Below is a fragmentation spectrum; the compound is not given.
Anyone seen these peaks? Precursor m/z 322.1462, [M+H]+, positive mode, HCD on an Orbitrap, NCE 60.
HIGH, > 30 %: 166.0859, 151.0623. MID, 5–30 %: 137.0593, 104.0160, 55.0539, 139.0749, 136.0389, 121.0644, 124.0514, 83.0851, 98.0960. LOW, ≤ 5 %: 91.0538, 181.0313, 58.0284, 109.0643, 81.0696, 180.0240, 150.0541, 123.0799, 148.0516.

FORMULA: C17H23NO3S
GROUPS: lactam, methoxy, thioether, benzene ring
SMILES: COc1ccc(OC)cc1C1SCC(=O)N1C1CCCCC1
